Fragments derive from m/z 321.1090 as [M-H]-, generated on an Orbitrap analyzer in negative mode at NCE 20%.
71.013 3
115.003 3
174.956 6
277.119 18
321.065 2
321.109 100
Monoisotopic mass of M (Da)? 322.1165. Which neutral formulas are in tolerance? C15H18N2O6 (-0.7 ppm), C11H14F4N6O (-0.8 ppm), C17H23O2PS (+2.0 ppm), C7H21F2N6O2PS (+3.2 ppm), C12H19FN2O7 (-4.2 ppm); 29 CHNOPSFCl formulas within 5 ppm. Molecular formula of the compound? C15H18N2O6. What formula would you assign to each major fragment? 277.119 C14H17N2O4-; 115.003 C4H3O4-; 71.013 C3H3O2-. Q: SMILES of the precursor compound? c12cc(NC(=O)COCC(=O)O)ccc1N(C(=O)OC)CCC2. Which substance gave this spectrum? (2-{[1-(methoxycarbonyl)-1,2,3,4-tetrahydroquinolin-6-yl]amino}-2-oxoethoxy)acetic acid.
